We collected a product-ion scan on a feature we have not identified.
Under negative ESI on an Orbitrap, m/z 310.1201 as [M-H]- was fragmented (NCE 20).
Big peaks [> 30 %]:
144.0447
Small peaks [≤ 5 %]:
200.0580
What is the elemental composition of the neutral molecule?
C17H17N3O3
Compound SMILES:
Cc1noc(C)c1CC(=O)NCc1cc(-c2ccccc2)on1
